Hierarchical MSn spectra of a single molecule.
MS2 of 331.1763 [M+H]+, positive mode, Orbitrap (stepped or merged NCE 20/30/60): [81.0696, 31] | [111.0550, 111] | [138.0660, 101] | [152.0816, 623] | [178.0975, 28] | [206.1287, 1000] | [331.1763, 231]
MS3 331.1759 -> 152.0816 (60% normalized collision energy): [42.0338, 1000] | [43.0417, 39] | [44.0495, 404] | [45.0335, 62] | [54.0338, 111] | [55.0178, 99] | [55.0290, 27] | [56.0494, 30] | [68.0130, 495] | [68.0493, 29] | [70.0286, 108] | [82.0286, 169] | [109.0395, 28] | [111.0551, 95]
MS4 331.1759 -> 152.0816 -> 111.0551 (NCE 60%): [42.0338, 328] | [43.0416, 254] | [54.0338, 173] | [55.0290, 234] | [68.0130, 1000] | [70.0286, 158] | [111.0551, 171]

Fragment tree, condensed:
C17H23N4O3+ -(C10H13NO2)-> C7H10N3O+ -(C2H3N)-> C5H7N2O+
FORMULA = C17H22N4O3
SMILES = COc1cc(N2CCCC(COc3cccc(OC)n3)C2)ncn1
